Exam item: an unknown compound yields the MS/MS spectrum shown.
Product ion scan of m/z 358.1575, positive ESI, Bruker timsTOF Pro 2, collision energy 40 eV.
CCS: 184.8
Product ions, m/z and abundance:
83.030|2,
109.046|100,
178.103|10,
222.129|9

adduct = [M+H]+
neutral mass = 357.1489
precursor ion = C19H21FN3O3+
fragments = 222.129 C13H17FNO+, 178.103 C11H13FN+, 109.046 C7H6F+
diagnostic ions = 109.046 = fluorobenzyl
formula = C19H20FN3O3
rdbe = 11
groups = tertiary amine; benzene ring; furan; aryl fluoride
smiles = Fc1ccc(CN(Cc2nc(-c3ccoc3)no2)C2CCOCC2)cc1
